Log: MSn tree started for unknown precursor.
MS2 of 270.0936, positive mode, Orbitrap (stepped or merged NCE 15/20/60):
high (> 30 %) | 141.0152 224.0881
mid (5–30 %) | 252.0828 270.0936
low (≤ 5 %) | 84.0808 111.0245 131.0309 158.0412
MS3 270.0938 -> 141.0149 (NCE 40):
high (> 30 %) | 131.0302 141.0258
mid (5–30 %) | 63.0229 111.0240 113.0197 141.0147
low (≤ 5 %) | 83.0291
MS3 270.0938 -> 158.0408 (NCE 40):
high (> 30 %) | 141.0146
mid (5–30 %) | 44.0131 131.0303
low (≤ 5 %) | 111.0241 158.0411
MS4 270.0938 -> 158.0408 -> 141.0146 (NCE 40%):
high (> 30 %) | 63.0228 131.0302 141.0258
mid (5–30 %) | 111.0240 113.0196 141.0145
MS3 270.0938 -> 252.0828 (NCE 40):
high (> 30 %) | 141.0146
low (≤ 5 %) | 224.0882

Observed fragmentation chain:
C13H14F2NO3+ -(C6H11NO2)-> C7H3F2O+
C13H14F2NO3+ -(C6H8O2)-> C7H6F2NO+ -(H3N)-> C7H3F2O+
C13H14F2NO3+ -(H2O)-> C13H12F2NO2+
ADDUCT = [M+H]+
FORMULA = C13H13F2NO3
SMILES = O=C(NC1(C(=O)O)CCCC1)c1cc(F)ccc1F
